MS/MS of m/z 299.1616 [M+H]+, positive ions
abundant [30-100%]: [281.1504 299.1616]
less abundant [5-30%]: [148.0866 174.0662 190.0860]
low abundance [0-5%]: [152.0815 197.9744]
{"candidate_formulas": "C15H18N6O (+0.4 ppm), C15H26N2S2 (+2.0 ppm), C14H22N2O5 (+4.9 ppm); 15 CHNOPSFCl formulas within 5 ppm", "formula": "C15H18N6O", "fragments": "281.1504 C15H17N6+, 174.0662 C9H8N3O+, 152.0815 C7H10N3O+, 148.0866 C8H10N3+", "rdbe": "10", "smiles": "Cc1nn(C)c2ncc(C(=O)Nc3cc(C(C)C)[nH]n3)cc12", "instrument": "Orbitrap ID-X", "collision_energy": "NCE 20%"}
